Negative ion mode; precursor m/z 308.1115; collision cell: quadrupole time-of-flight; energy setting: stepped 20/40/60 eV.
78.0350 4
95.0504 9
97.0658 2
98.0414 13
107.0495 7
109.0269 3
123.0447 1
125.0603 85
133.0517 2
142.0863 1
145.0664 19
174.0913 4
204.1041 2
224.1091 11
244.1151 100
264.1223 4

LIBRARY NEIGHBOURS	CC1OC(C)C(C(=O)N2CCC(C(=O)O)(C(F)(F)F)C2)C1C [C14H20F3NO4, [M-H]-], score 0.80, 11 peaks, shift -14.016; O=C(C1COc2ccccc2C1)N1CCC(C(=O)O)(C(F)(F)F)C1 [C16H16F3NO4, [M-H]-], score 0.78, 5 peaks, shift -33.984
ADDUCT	[M-H]-
FORMULA	C13H18F3NO4
FRAGMENTS	244.1151 C12H16F2NO2-; 224.1091 C12H15FNO2-; 125.0603 C7H9O2-; 107.0495 C7H7O-; 95.0504 C6H7O-
NAME	1-[2-(oxan-2-yl)acetyl]-3-(trifluoromethyl)pyrrolidine-3-carboxylic acid
SMILES	O=C(CC1CCCCO1)N1CCC(C(=O)O)(C(F)(F)F)C1
